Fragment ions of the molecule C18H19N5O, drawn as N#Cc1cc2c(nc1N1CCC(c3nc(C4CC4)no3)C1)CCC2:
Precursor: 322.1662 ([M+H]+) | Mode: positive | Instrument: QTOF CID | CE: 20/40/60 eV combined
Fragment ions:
strong (>30%): 240.114 322.167
medium (5-30%): 116.051 143.061 172.088 195.092 210.104 212.119 222.104 238.099
weak (<5%): 185.107 196.092
